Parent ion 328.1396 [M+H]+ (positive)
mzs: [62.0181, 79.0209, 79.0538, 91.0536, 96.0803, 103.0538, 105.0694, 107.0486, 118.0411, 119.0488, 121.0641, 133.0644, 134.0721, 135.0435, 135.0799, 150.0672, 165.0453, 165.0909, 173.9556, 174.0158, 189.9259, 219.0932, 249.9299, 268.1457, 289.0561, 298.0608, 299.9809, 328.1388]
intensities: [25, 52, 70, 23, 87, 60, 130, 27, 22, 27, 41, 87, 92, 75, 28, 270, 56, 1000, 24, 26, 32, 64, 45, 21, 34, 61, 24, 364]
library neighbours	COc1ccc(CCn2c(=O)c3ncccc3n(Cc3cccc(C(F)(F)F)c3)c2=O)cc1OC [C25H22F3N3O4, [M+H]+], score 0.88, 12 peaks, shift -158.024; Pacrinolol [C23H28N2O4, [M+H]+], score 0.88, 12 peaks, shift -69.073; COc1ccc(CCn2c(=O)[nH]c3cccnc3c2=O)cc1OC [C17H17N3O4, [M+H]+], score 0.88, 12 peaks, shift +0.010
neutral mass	327.1331
formula	C16H17N5O3
fragments	165.0909 C10H13O2+, 133.0644 C9H9O+, 105.0694 C8H9+
diagnostic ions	121.0641 = methoxybenzyl; 107.0486 = hydroxybenzyl; 91.0536 = benzyl/tropylium
smiles	COc1ccc(CCNC(=O)c2nc3ncccn3n2)cc1OC
instrument	Orbitrap ID-X
collision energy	stepped or merged NCE 20/30/60
